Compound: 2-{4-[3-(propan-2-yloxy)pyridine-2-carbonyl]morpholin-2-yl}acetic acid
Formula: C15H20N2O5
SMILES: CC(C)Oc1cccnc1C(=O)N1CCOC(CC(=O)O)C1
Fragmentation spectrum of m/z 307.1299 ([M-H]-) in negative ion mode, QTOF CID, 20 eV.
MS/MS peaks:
[180.067,1.000] [307.130,0.665][C15H19N2O5-] [203.082,0.348][C11H11N2O2-] [221.092,0.243][C11H13N2O3-] [181.063,0.183][C8H9N2O3-] [173.073,0.161][C10H9N2O-] [138.019,0.153][C6H4NO3-] [94.029,0.086][C5H4NO-] [265.083,0.037][C12H13N2O5-]
Collision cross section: 171.7
